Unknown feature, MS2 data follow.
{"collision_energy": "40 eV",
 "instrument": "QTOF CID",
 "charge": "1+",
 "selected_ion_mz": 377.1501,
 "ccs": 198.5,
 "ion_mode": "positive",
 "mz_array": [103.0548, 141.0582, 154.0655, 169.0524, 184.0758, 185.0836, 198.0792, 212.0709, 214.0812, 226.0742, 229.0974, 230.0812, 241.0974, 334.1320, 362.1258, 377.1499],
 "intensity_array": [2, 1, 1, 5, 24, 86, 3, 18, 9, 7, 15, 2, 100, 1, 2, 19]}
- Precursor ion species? [M+H]+
- Neutral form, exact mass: 376.1423
- Deduce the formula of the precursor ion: C22H21N2O4+
- Top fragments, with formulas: 241.0974 C14H13N2O2+, 185.0836 C12H11NO+, 184.0758 C12H10NO+
- Note: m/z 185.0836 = C12H11NO+
- The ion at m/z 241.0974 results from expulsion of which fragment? C8H8O2
- Neutral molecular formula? C22H20N2O4
- Sum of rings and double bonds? 14
- Structural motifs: carboxylic acid; amide; methoxy; benzene ring; pyridine
- Best-matching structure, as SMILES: COc1ccc(-c2cncc(C(=O)NCC(C(=O)O)c3ccccc3)c2)cc1
